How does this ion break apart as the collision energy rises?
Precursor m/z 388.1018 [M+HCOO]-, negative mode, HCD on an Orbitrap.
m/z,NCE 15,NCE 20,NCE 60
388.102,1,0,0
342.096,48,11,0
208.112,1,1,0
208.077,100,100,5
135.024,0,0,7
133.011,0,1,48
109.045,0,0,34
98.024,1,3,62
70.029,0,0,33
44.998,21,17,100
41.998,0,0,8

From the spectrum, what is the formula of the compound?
C19H18FNO2S
Inferred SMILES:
CC(O)(CNC(=O)Cc1ccc(F)cc1)c1cc2ccccc2s1
Name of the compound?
N-[2-(1-benzothiophen-2-yl)-2-hydroxypropyl]-2-(4-fluorophenyl)acetamide
